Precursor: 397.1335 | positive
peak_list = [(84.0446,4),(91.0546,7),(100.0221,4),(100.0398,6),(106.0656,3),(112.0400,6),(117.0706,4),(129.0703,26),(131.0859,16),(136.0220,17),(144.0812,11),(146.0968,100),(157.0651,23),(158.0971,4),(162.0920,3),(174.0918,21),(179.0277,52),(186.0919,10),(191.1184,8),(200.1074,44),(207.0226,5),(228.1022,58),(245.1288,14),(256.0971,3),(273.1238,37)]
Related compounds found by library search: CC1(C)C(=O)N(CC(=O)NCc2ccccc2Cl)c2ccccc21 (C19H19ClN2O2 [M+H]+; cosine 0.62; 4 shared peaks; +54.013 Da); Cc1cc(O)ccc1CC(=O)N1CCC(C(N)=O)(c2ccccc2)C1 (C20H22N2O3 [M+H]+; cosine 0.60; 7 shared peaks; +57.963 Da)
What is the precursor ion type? [M+H]+
Molecular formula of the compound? C20H20N4O3S
Note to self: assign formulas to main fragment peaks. 228.1022 C14H14NO2+; 200.1074 C13H14NO+; 179.0277 C8H7N2OS+; 174.0918 C11H12NO+; 157.0651 C11H9O+; 146.0968 C10H12N+; 131.0859 C10H11+; 129.0703 C10H9+
Resolved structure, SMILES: NC(=O)C1(c2ccccc2)CCN(C(=O)CCc2nc(-c3cccs3)no2)C1
Proper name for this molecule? 3-phenyl-1-{3-[3-(thiophen-2-yl)-1,2,4-oxadiazol-5-yl]propanoyl}pyrrolidine-3-carboxamide
Instrument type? Bruker timsTOF Pro 2
Energy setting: 40 eV
Collision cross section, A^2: 196.2
